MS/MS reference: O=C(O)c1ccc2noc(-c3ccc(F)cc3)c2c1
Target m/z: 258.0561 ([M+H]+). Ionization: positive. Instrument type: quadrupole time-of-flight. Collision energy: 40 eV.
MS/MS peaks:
[139.0552,11]
[140.0511,7]
[157.0455,21]
[158.0431,8]
[166.0662,14]
[169.0454,3]
[184.0568,37]
[185.0642,100]
[196.0563,3]
[212.0518,15]
[213.0592,30]
[214.0670,22]
CCS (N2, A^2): 154.4
